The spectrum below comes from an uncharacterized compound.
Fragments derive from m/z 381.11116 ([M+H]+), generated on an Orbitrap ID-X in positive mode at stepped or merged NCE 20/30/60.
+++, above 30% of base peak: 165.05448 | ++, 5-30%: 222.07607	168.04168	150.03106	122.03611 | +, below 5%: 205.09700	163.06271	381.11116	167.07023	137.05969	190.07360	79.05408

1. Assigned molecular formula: C17H20N2O6S
2. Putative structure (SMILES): COc1cccc(OC)c1C(=O)NC1C(=O)N2C1SC(C)(C)C2C(=O)O
3. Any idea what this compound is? methicillin
4. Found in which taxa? Tanacetum argenteum
